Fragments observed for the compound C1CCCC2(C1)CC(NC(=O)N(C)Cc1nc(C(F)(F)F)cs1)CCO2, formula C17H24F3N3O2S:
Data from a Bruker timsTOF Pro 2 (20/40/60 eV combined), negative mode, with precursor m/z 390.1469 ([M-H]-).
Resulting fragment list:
390.147 | 100 / 370.140 | 5 / 350.134 | 85 / 197.006 | 35
196.000 | 6 / 151.980 | 37 / 131.973 | 4 / 81.975 | 28
CCS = 203.0
